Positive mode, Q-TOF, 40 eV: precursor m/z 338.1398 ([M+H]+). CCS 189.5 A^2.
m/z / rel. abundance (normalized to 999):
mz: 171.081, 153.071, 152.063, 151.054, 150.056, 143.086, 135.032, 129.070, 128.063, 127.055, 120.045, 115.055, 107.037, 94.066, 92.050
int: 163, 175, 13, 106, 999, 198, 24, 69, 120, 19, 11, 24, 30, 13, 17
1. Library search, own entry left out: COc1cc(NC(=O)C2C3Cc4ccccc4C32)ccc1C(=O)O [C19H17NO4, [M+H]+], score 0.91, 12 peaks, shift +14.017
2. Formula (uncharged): C20H19NO4
3. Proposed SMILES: COc1cc(NC(=O)C2CC23CCc2ccccc23)ccc1C(=O)O
4. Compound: 4-({2',3'-dihydrospiro[cyclopropane-1,1'-inden]-3-yl}amido)-2-methoxybenzoic acid
